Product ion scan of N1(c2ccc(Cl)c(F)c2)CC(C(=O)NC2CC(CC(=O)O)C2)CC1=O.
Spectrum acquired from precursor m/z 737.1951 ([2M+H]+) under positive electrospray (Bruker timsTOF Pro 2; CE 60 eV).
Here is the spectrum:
112.077/100 [C6H10NO+]
166.087/12
194.082/31
212.092/16 [C10H14NO4+]
CCS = 259.6
